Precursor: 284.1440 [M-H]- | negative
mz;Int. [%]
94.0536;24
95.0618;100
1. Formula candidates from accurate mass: C11H17F2N7 (-0.3 ppm), C13H23N3O2S (+0.6 ppm), C12H25ClFNO3 (+2.0 ppm), C11H25FNO4P (+2.6 ppm), C10H24FN3O3S (-3.4 ppm); 19 CHNOPSFCl formulas within 10 ppm
2. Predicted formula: C13H23N3O2S
3. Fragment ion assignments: 95.0618 C5H7N2-, 94.0536 C5H6N2-
4. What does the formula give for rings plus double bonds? 4
5. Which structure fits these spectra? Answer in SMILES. CCC1CCCC(NS(=O)(=O)c2c(C)n[nH]c2C)C1
6. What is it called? N-(3-ethylcyclohexyl)-3,5-dimethyl-1H-pyrazole-4-sulfonamide
7. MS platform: Bruker timsTOF Pro 2
8. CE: 60 eV
9. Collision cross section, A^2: 165.7
